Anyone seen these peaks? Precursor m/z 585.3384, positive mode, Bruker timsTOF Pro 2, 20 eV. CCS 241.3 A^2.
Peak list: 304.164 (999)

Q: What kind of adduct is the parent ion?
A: [2M+Na]+
Q: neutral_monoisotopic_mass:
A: 281.1739
Q: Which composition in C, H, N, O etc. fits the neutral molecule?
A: C14H23N3O3
Q: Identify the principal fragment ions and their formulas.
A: 304.164 C14H23N3NaO3+
